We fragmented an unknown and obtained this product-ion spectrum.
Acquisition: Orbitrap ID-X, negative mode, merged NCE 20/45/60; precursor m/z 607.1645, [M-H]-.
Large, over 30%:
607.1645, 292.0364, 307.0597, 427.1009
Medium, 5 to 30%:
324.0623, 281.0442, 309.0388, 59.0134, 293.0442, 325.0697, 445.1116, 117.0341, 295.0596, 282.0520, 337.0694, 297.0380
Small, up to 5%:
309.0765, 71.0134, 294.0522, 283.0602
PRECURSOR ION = C28H31O15-
FRAGMENTS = 427.1009 C22H19O9-; 324.0623 C18H12O6-; 307.0597 C18H11O5-; 292.0364 C17H8O5-; 281.0442 C16H9O5-
NEUTRAL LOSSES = C6H12O6 (a hexose) to 427.1009
FORMULA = C28H32O15
RDBE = 13
NAME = Spinosin
SMILES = C1(OC2C(c3c(OC)cc4oc(-c5ccc(O)cc5)cc(=O)c4c3O)OC(CO)C(O)C2O)OC(CO)C(O)C(O)C1O
